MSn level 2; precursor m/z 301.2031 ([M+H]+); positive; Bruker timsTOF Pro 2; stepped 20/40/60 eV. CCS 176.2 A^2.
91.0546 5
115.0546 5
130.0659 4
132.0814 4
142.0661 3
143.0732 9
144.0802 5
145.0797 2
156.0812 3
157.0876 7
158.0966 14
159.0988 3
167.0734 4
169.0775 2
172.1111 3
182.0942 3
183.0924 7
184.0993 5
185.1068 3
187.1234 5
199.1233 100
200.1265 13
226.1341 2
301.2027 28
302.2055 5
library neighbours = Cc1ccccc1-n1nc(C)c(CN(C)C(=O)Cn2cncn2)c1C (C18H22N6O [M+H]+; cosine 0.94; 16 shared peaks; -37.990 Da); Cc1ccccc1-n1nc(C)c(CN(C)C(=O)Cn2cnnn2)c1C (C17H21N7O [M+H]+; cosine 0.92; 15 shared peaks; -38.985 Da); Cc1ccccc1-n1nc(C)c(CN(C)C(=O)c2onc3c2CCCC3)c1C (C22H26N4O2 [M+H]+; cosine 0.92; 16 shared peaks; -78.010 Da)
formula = C17H24N4O
groups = amide, tertiary amine, benzene ring, pyrazole
smiles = c1cccc(-n2nc(C)c(CNC(=O)CN(C)C)c2C)c1C
